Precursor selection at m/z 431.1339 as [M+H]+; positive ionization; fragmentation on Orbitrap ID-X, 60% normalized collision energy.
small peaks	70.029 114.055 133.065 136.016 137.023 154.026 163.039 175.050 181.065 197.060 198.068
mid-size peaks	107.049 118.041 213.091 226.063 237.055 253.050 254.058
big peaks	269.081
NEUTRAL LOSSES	C6H10O5 (an anhydrohexose) to 269.081
FORMULA	C22H22O9
SMILES	COc1ccc(-c2coc3cc(OC4OC(CO)C(O)C(O)C4O)ccc3c2=O)cc1
NAME	Ononin
